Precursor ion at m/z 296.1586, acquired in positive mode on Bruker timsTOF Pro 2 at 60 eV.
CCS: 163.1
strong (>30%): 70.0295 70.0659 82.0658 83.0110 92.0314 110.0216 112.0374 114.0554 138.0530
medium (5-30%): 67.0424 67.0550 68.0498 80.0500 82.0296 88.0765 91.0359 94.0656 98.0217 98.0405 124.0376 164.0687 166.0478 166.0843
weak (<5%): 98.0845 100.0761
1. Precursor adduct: [M+H]+
2. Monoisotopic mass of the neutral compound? 295.1508
3. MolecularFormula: C12H20F3N3O2
4. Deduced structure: O=C(N1CCOCC1)N1CCCC(NCC(F)(F)F)C1
